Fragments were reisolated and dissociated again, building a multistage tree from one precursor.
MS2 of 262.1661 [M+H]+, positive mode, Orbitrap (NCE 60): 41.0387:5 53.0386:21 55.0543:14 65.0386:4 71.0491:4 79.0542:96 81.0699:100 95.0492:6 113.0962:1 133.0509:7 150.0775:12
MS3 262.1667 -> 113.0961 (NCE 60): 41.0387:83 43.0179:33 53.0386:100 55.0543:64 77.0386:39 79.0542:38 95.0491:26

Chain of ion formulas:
C13H20N5O+ -(C6H7N5)-> C7H13O+
Assigned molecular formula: C13H19N5O. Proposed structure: COC1CC(Nc2ncnc3c2cnn3C)C1(C)C.
